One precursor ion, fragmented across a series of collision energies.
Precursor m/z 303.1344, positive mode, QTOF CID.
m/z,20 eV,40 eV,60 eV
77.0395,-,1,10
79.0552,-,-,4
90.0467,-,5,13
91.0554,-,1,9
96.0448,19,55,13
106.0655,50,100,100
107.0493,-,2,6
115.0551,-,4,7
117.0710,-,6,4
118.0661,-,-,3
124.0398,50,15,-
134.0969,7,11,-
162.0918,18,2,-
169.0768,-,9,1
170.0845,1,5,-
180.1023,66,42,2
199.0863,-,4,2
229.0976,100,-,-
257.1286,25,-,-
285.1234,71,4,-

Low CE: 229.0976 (C13H13N2O2+) most intense. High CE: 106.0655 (C7H8N+) most intense.
Q: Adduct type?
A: [M+H]+
Q: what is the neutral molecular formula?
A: C16H18N2O4
Q: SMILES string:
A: Cc1cc(CC(=O)Nc2ccc(CC(C)C(=O)O)cc2)no1
Q: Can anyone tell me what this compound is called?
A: 2-methyl-3-{4-[2-(5-methyl-1,2-oxazol-3-yl)acetamido]phenyl}propanoic acid
